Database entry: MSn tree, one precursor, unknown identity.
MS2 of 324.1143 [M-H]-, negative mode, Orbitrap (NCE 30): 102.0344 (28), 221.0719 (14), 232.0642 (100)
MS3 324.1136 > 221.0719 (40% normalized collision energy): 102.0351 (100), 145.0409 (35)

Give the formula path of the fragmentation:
C21H14N3O- -(C7H5N)-> C14H9N2O-
formula: C21H15N3O
smiles: N#Cc1ccc(C=Nc2ccccc2C(=O)Nc2ccccc2)cc1
